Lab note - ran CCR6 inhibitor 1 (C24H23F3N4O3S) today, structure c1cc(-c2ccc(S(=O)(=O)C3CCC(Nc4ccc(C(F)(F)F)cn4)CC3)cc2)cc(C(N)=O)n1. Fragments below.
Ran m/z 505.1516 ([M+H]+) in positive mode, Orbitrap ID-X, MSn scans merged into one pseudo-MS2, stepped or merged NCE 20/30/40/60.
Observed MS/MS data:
ProductMz | Int.
79.0541 | 7.7
81.0698 | 16.2
125.0385 | 4.1
126.0463 | 10.7
145.0106 | 6.3
153.0572 | 21.1
163.0477 | 17.3
164.0317 | 8.2
170.0601 | 48.2
171.0679 | 100.0
172.0215 | 5.0
200.0164 | 17.3
236.0376 | 65.7
243.1104 | 6.3
263.0484 | 15.4
264.0325 | 6.3
